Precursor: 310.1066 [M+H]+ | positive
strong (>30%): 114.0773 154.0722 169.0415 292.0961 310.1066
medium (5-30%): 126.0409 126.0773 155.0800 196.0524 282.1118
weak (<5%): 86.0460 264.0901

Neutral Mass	309.0993
Candidate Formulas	C13H16ClN5O2 (+0.2 ppm), C8H13F2N7O4 (-1.2 ppm), C11H15N7O2S (-4.8 ppm); 24 CHNOPSFCl formulas within 5 ppm
Formula	C13H16ClN5O2
Fragments	292.0961 C13H15ClN5O+; 169.0415 C9H10ClO+; 114.0773 C3H8N5+
Neutral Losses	H2O (water) to 292.0961
Smiles	CCn1nnc(NC(=O)COc2cc(C)c(Cl)c(C)c2)n1
Instrument	Orbitrap ID-X
Collision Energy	20% (normalized)
